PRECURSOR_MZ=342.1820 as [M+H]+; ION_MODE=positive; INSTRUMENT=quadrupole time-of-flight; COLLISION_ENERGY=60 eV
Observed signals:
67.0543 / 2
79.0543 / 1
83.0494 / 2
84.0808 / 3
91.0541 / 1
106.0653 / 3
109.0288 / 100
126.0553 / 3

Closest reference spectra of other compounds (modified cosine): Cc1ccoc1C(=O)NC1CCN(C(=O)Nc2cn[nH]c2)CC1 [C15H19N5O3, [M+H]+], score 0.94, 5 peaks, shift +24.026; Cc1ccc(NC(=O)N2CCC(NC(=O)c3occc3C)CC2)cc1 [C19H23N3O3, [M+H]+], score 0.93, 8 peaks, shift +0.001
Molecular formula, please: C19H23N3O3
Annotate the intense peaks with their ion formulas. 109.0288 C6H5O2+; 106.0653 C7H8N+; 84.0808 C5H10N+
Determine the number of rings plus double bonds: 10
Detected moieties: amide; urea; benzene ring; piperidine; furan
Structure, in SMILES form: Cc1ccc(NC(=O)N2CCC(NC(=O)c3ccc(C)o3)CC2)cc1
